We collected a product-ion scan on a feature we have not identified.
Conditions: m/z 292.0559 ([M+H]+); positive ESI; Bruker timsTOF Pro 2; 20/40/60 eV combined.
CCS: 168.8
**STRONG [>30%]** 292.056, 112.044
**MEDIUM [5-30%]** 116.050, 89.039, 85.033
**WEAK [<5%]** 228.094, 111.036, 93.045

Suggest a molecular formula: C13H10FN3O2S. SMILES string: c1cc(C#N)cc(S(=O)(=O)Nc2ccncc2F)c1C.
